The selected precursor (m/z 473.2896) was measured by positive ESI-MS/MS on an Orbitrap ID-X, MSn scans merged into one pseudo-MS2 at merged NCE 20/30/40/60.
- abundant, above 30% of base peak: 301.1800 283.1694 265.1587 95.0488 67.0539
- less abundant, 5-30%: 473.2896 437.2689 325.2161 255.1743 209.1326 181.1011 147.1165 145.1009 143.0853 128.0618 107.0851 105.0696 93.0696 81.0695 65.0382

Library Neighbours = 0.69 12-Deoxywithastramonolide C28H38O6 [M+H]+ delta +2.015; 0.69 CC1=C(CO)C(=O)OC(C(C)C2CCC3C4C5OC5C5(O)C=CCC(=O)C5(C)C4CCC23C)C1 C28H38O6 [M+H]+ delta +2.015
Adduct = [M+H]+
Neutral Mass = 472.2825
Candidate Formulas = C28H40O6 (-0.4 ppm), C22H41N4O5P (+1.8 ppm), C25H41FO7 (-2.8 ppm), C19H39F3N6O2S (+3.4 ppm), C26H39F3O4 (+4.8 ppm); 55 CHNOPSFCl formulas within 5 ppm
Formula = C28H40O6
Class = Lipids and lipid-like molecules / Steroids and steroid derivatives
Np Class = Terpenoids > Steroids
Smiles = CC1=C(CO)C(=O)OC(C(C)C2CCC3C4CC5OC56C(O)CCC(=O)C6(C)C4CCC23C)C1
Name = Dihydrowithaferin A
Main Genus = Withania
